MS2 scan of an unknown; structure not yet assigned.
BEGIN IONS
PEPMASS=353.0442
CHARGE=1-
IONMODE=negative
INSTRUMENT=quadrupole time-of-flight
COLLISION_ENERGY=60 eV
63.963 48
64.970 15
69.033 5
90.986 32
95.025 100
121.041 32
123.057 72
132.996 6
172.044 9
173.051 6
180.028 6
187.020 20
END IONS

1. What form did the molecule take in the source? [M-H]-
2. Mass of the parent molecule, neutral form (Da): 354.0508
3. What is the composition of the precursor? C15H14FN2O3S2-
4. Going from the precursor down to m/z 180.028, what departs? C6H7NO3S
5. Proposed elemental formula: C15H15FN2O3S2
6. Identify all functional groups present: amide; benzene ring; thiazole; aryl fluoride
7. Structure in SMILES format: Cc1sc(NC(=O)C2CCS(=O)(=O)C2)nc1-c1ccc(F)cc1
